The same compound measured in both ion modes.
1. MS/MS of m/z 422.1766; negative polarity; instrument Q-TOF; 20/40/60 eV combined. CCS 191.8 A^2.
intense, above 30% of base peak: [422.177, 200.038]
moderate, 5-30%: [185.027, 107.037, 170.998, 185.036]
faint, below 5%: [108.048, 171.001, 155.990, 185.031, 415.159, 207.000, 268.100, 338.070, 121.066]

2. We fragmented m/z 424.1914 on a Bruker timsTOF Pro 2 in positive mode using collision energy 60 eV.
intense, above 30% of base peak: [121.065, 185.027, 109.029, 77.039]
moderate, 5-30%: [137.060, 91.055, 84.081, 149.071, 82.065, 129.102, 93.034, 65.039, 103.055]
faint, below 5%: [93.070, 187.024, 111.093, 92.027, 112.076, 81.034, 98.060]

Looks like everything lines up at 423.1839 from 422.1766 as [M-H]-, 423.1841 from 424.1914 as [M+H]+ neutral.
Formula	C20H29N3O5S
Fragments	from the [M+H]+ precursor, 185.027 C8H9O3S+, 137.060 C8H9O2+, 121.065 C8H9O+, 109.029 C6H5O2+, 77.039 C6H5+
Smiles	CCOc1ccc(S(=O)(=O)N2CCC(C(=O)NC3C(=O)NCCC3C)CC2)cc1
